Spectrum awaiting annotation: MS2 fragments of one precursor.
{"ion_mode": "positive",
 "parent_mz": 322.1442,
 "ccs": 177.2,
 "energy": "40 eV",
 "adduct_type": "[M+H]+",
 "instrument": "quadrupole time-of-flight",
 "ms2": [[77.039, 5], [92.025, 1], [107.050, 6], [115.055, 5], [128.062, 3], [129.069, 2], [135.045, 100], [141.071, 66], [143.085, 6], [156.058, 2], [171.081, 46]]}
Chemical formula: C20H19NO3
Groups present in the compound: amide; methoxy; benzene ring
Structural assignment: COc1ccc(C(=O)NCc2c(OC)ccc3ccccc23)cc1
